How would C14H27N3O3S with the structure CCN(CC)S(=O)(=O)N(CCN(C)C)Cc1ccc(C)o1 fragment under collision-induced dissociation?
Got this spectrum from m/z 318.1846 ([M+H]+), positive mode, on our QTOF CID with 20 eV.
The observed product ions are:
strong (>30%): 95.0499 151.0545
medium (5-30%): 224.1433
weak (<5%): 74.0969 153.0507 245.0958 318.1842
